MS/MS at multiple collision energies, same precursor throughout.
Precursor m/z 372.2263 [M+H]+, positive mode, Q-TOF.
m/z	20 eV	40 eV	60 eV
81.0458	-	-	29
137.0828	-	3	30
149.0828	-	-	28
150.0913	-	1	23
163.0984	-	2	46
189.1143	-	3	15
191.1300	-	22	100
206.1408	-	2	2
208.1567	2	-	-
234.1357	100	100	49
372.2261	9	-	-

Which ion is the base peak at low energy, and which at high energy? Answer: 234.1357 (C11H16N5O+) and 191.1300 (C10H15N4+), respectively.
- Major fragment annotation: 234.1357 C11H16N5O+; 191.1300 C10H15N4+; 189.1143 C10H13N4+; 163.0984 C8H11N4+; 149.0828 C7H9N4+; 137.0828 C6H9N4+; 81.0458 C4H5N2+
- Identify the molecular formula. C17H25N9O
- Write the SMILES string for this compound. CNc1cc(N2CCCC2CNC(=O)NCCNc2cnccn2)ncn1
